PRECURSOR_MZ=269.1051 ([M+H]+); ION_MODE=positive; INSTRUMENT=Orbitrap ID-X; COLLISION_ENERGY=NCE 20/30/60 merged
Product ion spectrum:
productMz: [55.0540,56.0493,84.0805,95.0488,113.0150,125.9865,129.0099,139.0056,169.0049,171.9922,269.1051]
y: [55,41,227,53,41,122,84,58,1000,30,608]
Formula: C13H17ClN2O2
Smiles: COc1cc(Cl)ccc1C(=O)NC1CCNCC1
